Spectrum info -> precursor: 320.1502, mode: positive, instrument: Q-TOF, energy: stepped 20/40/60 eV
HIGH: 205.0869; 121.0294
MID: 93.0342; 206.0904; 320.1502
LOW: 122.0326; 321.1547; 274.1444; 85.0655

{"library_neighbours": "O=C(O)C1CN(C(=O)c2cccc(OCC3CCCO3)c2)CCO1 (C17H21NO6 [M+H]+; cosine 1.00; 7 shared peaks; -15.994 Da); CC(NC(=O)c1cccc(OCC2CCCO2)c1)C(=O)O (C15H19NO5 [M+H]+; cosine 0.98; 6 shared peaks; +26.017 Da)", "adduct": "[M+H]+", "neutral_mass": "319.1420", "formula": "C17H21NO5", "fragments": "205.0869 C12H13O3+; 121.0294 C7H5O2+; 93.0342 C6H5O+", "groups": "carboxylic acid, amide, benzene ring, pyrrolidine", "smiles": "C1CCN(C(=O)c2cccc(OCC3CCCO3)c2)C1C(=O)O", "name": "1-{3-[(oxolan-2-yl)methoxy]benzoyl}pyrrolidine-2-carboxylic acid"}
